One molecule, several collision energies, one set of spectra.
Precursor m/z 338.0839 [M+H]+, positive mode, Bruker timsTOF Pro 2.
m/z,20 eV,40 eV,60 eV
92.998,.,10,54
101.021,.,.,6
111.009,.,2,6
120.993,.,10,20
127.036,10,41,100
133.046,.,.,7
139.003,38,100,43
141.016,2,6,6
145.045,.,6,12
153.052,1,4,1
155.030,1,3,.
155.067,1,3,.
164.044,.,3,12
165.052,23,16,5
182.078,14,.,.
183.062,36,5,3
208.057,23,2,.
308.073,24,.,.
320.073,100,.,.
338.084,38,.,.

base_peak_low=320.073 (C16H12F2NO4+); base_peak_high=127.036 (C7H5F2+)
From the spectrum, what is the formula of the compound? C16H13F2NO5
Elucidated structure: O=C(NC1CCOC1c1ccc(F)c(F)c1)c1cc(C(=O)O)co1
Give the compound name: 5-{[2-(3,4-difluorophenyl)oxolan-3-yl]carbamoyl}furan-3-carboxylic acid
